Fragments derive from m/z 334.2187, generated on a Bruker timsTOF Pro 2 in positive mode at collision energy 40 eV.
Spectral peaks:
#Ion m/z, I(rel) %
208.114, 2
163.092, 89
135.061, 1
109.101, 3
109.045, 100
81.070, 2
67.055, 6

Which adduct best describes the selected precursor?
[M+H]+
What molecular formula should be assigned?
C20H28FNO2
Any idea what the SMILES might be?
O=C(NCC1CCCC(CO)C1)C1(c2ccccc2F)CCCC1
